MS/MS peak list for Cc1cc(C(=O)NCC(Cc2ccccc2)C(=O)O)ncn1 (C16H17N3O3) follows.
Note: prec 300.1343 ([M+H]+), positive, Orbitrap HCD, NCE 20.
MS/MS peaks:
<300.134, 0.05> [C16H18N3O3+]
<282.124, 0.07> [C16H16N3O2+]
<150.066, 0.09> [C7H8N3O+]
<145.065, 1.00> [C10H9O+]
<138.066, 0.78> [C6H8N3O+]
<117.070, 0.33> [C9H9+]
